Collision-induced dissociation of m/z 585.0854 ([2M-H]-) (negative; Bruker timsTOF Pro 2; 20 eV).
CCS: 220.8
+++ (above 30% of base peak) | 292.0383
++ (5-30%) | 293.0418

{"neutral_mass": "293.0455", "formula": "C14H12ClNO4"}
